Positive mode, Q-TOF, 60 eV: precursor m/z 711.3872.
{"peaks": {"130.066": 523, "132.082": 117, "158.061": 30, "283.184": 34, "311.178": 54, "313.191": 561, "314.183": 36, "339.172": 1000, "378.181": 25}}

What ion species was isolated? [2M+H]+. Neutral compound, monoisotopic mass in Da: 355.1896. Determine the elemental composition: C20H25N3O3. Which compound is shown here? 1-{2-[3-(oxan-4-yl)pyrrolidin-1-yl]-2-oxoethyl}-1H-indole-3-carboxamide. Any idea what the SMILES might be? C1CC(C2CCN(C(=O)Cn3cc(C(N)=O)c4ccccc43)C2)CCO1.
